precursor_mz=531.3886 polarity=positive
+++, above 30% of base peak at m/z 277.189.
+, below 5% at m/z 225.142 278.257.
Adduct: [2M+Na]+
Neutral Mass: 254.1994
Formula: C14H26N2O2
Fragments: 277.189 C14H26N2NaO2+
Instrument: Bruker timsTOF Pro 2
Collision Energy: 40 eV
Ccs: 227.1
